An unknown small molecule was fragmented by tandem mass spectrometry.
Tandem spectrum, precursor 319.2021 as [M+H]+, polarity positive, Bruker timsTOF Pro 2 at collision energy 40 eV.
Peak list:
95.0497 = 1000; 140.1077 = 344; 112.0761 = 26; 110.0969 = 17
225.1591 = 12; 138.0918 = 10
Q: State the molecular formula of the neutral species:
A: C18H26N2O3
Q: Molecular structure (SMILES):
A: Cc1ccc(CN(C(=O)CN2CCOC3CCCC32)C2CC2)o1
